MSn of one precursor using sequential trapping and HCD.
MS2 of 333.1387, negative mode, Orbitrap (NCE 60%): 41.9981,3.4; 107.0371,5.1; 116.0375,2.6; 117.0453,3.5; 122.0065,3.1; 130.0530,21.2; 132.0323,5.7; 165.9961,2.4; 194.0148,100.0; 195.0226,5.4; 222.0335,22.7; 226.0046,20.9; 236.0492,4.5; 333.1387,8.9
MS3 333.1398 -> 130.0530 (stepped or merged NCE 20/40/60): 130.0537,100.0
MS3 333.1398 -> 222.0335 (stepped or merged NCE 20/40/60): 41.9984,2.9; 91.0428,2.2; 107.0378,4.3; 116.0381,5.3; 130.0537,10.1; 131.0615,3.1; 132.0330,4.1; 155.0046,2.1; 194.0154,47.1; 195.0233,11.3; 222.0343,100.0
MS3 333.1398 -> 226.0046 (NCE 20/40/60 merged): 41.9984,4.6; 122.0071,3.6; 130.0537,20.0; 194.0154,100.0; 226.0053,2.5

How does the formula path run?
C16H21N4O2S- -(C8H15N2O2S)-> C8H6N2-
C16H21N4O2S- -(C7H13N)-> C9H8N3O2S-
{"adduct": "[M-H]-", "formula": "C16H22N4O2S", "smiles": "O=S1(=O)N=C(CN2CCN(CC3CC3)CC2)Nc2ccccc21"}
